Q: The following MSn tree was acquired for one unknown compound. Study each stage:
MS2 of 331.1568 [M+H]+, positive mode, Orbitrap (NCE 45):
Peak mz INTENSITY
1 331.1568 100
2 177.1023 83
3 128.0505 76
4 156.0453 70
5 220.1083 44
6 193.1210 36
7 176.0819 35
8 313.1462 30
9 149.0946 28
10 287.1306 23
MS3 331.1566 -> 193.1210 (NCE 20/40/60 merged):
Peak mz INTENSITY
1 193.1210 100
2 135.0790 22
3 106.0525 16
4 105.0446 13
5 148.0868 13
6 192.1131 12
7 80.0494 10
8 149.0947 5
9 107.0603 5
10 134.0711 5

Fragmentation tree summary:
C17H20FN4O2+ -(C7H5FNO)-> C10H15N3O+
1. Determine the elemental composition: C17H19FN4O2
2. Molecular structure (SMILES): Cc1cc(F)cnc1C(=O)NCc1ccnc(N2CCOCC2)c1
